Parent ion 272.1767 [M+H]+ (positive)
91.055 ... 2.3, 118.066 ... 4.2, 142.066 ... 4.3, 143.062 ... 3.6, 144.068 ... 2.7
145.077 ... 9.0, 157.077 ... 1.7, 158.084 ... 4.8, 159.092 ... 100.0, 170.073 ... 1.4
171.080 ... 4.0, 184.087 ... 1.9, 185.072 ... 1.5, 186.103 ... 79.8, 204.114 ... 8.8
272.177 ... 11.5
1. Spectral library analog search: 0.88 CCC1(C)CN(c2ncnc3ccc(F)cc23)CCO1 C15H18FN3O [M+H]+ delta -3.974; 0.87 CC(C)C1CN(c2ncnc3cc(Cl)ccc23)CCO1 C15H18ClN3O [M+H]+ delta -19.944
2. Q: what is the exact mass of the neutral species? 271.1685
3. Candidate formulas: C13H22FN3O2 (-0.7 ppm), C14H26NO2P (-2.6 ppm), C16H21N3O (+3.5 ppm); 9 CHNOPSFCl formulas within 10 ppm
4. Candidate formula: C16H21N3O
5. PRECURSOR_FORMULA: C16H22N3O+
6. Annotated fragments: 204.114 C11H14N3O+; 186.103 C11H12N3+; 145.077 C9H9N2+; 143.062 C9H7N2+
7. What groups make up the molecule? benzene ring, morpholine, pyrimidine
8. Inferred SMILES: c12ncnc(N3CCOC(C)(C)C3C)c1cccc2C
9. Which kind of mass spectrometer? Bruker timsTOF Pro 2
10. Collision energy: 40 eV
11. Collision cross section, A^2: 161.5
